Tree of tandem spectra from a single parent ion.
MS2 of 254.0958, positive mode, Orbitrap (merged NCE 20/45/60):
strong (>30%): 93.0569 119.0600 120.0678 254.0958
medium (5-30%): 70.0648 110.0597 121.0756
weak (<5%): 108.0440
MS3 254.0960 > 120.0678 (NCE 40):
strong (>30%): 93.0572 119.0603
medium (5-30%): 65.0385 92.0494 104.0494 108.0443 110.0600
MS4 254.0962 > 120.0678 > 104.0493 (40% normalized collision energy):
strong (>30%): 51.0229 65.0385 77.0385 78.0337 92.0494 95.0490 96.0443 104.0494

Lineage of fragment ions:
C11H16N3O2S+ -(C4H8NO2S)-> C7H8N2+ -(H2N)-> C7H6N+
ADDUCT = [M+H]+
FORMULA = C11H15N3O2S
SMILES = O=S(=O)(N1CCCC1)N1CCc2cccnc21
